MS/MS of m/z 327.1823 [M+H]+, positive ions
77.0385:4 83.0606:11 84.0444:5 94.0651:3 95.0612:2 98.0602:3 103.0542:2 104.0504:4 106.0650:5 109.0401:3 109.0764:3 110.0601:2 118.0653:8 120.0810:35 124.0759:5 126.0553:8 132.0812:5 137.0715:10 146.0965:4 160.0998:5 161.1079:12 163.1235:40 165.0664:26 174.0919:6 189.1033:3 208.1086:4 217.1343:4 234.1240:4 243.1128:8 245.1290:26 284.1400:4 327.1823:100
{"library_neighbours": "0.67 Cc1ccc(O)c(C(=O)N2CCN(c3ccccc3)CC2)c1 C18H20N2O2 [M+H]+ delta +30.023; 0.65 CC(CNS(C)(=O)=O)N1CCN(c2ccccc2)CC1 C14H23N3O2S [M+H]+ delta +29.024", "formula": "C18H22N4O2", "rdbe": "10", "smiles": "O=C(CCc1nc(C2CC2)no1)N1CCN(c2ccccc2)CC1", "instrument": "Bruker timsTOF Pro 2", "collision_energy": "stepped 20/40/60 eV", "ccs": "177.5"}
